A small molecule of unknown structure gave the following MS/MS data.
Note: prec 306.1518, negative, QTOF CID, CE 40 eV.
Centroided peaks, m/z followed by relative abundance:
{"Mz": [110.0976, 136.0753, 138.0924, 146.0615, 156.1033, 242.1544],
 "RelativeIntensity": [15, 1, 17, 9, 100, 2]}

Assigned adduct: [M-H]-. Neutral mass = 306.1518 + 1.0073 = 307.1591 Da.
Mass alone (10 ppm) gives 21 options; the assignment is C17H22FNO3, error +2.3 ppm, RDBE 7.
Main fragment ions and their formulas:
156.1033 C8H14NO2-, loss of C9H7FO
146.0615 C9H8NO-, loss of C8H13FO2
138.0924 C8H12NO-, loss of C9H9FO2
110.0976 C7H12N-, loss of C10H9FO3
Identified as CC(C(=O)N1CCCCC1CCC(=O)O)c1ccccc1F (molecular formula C17H22FNO3).
